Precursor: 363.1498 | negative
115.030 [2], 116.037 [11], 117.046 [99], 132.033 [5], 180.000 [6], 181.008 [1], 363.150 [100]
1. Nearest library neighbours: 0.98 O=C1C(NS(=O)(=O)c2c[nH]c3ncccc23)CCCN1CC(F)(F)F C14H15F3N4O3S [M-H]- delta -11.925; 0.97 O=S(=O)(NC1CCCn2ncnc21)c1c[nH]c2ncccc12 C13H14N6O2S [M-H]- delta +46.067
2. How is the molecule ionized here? [M-H]-
3. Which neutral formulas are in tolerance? C17H24N4O3S (+0.5 ppm), C15H29N2O4PS (-4.1 ppm), C14H23ClF2N6O (-5.3 ppm); 76 CHNOPSFCl formulas within 10 ppm
4. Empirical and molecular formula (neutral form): C17H24N4O3S
5. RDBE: 8
6. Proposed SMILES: O=S(=O)(NCC(=O)N1CCCC(CCC)C1)c1c[nH]c2ncccc12
7. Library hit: N-[2-oxo-2-(3-propylpiperidin-1-yl)ethyl]-1H-pyrrolo[2,3-b]pyridine-3-sulfonamide
8. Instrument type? Bruker timsTOF Pro 2
9. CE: 20/40/60 eV combined
10. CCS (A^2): 188.5
